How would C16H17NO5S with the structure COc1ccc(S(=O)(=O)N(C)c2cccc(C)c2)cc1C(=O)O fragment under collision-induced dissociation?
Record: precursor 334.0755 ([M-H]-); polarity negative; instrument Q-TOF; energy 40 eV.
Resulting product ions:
m/z;Relative intensity;Annotation
76.034;15;
77.040;8;C6H5-
105.034;3;C7H5O-
106.043;3;C7H6O-
120.083;25;C8H10N-
139.994;68;C6H4O2S-
141.002;100;C6H5O2S-
171.010;9;
196.114;5;
CCS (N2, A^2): 173.9
